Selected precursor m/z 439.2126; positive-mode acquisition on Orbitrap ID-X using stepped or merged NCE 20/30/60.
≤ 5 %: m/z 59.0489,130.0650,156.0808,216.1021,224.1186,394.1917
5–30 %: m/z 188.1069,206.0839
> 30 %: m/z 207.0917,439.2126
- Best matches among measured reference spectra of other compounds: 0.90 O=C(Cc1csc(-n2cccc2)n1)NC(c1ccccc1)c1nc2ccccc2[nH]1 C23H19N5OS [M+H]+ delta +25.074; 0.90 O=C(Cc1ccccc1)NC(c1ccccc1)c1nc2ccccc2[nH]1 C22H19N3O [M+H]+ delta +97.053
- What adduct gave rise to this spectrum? [M+H]+
- Formula: C27H26N4O2
- Structure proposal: COCCn1cc(CC(=O)NC(c2ccccc2)c2nc3ccccc3[nH]2)c2ccccc21
